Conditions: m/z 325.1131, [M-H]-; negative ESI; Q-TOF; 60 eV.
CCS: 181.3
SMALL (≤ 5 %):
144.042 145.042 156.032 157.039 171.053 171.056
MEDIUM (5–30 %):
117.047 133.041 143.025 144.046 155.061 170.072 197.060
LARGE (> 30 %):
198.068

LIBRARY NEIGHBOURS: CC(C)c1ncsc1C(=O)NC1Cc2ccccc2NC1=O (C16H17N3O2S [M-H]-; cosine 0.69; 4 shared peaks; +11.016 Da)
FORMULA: C17H18N4OS
FRAGMENTS: 198.068 C11H8N3O-; 170.072 C10H8N3-; 155.061 C10H7N2-
SMILES: CCCc1ncc(C(=O)Nc2ccccc2-c2nc(C)c[nH]2)s1
